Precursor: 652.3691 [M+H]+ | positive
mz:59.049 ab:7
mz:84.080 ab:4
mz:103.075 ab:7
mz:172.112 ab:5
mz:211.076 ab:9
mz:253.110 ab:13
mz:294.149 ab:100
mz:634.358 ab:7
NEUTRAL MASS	651.3619
FORMULA	C34H53NO11
PRECURSOR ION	C34H54NO11+
DIAGNOSTIC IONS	84.080 = tetrahydropyridinium (piperidine type)
CLASS	Benzenoids / Phenanthrenes and derivatives
SMILES	C=CCN1CCC23c4c5ccc(O)c4OC2C(OCCOCCOCCOCCOCCOCCOCCOC)CCC3(O)C1C5
NAME	Naloxegol
INSTRUMENT	Orbitrap ID-X
COLLISION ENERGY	30% (normalized)
